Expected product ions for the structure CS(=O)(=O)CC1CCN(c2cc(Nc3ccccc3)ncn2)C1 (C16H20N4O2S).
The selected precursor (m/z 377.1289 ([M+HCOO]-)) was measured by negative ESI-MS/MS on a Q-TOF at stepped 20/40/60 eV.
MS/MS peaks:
63.9618 (10) (O2S-)
77.9768 (3) (CH2O2S-)
78.9857 (14) (CH3O2S-)
117.0462 (3) (C7H5N2-)
183.0814 (3)
197.0806 (7)
211.1000 (2)
251.1285 (6)
251.1328 (8)
331.1244 (100) (C16H19N4O2S-)
331.1324 (18)
332.1211 (5)
Collision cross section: 190.6
